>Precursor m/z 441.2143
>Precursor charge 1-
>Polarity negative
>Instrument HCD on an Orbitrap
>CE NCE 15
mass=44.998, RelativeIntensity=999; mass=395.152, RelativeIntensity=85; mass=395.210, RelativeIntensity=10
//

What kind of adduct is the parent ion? [M+HCOO]-
Exact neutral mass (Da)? 396.2161
Which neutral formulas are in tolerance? C22H28N4O3 (-0.1 ppm), C14H30ClFN8O2 (-0.8 ppm), C19H34F2O4S (+3.8 ppm), C20H33N2O4P (-4.3 ppm); 32 CHNOPSFCl formulas within 5 ppm
Molecular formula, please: C22H28N4O3
What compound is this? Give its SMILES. COc1cccc(CNC(=O)N2CCN(C(=O)N(C)Cc3ccccc3)CC2)c1
